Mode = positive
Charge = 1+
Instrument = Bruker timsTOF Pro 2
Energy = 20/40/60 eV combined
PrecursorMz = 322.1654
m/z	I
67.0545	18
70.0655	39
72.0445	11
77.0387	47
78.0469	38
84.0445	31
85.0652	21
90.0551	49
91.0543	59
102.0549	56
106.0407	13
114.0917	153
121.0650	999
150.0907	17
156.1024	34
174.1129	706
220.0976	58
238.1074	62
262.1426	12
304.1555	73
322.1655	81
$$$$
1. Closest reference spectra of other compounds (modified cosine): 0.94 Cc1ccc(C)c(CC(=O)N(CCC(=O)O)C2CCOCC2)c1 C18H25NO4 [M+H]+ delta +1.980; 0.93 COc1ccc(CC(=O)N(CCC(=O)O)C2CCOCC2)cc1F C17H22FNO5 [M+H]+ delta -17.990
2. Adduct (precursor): [M+H]+
3. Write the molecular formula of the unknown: C17H23NO5
4. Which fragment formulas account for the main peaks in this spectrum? 174.1129 C8H16NO3+, 121.0650 C8H9O+, 114.0917 C6H12NO+
5. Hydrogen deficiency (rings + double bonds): 7
6. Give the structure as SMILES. COc1ccc(CC(=O)N(CCC(=O)O)C2CCOCC2)cc1
